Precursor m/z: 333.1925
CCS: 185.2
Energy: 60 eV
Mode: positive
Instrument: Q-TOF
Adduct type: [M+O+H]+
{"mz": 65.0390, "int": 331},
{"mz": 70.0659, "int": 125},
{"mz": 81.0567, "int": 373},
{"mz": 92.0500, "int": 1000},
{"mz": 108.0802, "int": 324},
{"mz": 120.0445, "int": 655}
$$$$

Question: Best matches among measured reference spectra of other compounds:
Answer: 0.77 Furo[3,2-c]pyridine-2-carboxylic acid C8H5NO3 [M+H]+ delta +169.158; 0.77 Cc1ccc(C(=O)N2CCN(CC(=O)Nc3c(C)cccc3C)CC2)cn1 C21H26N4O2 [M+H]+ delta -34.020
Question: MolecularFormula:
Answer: C17H24N4O2
Question: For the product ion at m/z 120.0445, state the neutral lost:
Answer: C10H19N3O2
Question: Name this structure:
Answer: 1-[1-(4-methylpyridine-3-carbonyl)piperidin-4-yl]pyrrolidine-2-carboxamide
Question: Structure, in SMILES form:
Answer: Cc1ccncc1C(=O)N1CCC(N2CCCC2C(N)=O)CC1
